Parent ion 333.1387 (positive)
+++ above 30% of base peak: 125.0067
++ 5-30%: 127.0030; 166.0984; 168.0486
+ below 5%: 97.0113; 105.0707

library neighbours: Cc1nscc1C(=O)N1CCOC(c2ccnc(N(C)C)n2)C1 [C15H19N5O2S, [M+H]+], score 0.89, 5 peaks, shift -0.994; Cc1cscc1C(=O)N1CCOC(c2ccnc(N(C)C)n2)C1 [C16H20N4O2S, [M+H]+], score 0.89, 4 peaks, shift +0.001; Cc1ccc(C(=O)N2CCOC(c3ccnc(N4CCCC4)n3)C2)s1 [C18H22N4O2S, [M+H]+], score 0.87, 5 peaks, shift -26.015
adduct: [M+H]+
formula: C16H20N4O2S
smiles: Cc1ccc(C(=O)N2CCOC(c3ccnc(N(C)C)n3)C2)s1
instrument: Bruker timsTOF Pro 2
collision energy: 40 eV
ccs: 179.5
